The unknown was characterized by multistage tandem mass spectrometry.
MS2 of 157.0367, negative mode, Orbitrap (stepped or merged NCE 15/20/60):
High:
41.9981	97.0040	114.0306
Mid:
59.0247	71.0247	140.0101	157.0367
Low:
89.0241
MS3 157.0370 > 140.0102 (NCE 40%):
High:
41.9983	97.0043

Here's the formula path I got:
C4H5N4O3- -(H3N)-> C4H2N3O3-
Name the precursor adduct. [M-H]-. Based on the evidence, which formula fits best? C4H6N4O3. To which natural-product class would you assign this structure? Alkaloids; Pseudoalkaloids. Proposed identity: allantoin. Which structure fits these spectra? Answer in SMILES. NC(=O)NC1NC(=O)NC1=O.
